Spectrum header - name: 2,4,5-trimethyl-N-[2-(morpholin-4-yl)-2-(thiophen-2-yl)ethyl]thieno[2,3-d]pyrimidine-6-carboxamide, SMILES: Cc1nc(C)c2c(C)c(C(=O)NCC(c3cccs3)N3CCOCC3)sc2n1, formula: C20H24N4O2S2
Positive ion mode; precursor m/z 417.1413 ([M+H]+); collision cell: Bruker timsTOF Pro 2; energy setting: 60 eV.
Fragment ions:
**s > 30 %** 205.0434
**m 5–30 %** 92.0499 109.0110 136.0220 177.0489
**w ≤ 5 %** 110.9903 134.0061 164.0168
Ion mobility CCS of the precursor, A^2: 199.8
